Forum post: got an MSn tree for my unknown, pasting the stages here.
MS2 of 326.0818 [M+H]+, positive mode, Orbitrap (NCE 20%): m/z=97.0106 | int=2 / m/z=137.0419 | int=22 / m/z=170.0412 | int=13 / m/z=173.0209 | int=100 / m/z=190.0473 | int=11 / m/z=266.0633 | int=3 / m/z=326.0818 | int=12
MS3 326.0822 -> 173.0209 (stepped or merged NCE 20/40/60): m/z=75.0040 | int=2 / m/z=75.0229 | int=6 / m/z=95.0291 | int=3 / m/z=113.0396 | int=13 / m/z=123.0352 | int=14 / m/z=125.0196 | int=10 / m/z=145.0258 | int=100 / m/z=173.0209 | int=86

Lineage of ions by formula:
C16H15F3NOS+ -(C8H11NS)-> C8H4F3O+
Question: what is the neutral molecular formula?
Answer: C16H14F3NOS
Question: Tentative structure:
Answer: O=C(NCC1(c2cccs2)CC1)c1ccccc1C(F)(F)F
